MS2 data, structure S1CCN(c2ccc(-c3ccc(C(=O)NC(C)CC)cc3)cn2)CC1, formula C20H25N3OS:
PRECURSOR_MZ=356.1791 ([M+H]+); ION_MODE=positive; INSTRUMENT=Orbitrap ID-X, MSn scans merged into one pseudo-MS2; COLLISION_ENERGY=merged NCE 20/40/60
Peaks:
intense [above 30% of base peak]: 240.1131 [C14H14N3O+] / 282.1602 [C17H20N3O+] / 296.1757 [C18H22N3O+] / 356.1784 [C20H26N3OS+]
moderate [5-30%]: 154.0649 [C11H8N+] / 180.0443 [C12H6NO+] / 182.0838 [C12H10N2+] / 196.0994 [C13H12N2+] / 226.0975 [C13H12N3O+] / 328.1475 [C18H22N3OS+]
faint [below 5%]: 61.0105 [C2H5S+] / 87.0260 [C4H7S+] / 152.0493 [C11H6N+] / 155.0602 / 181.0759 [C12H9N2+] / 197.0709 [C12H9N2O+] / 209.0709 [C13H9N2O+] / 294.1602 [C18H20N3O+]
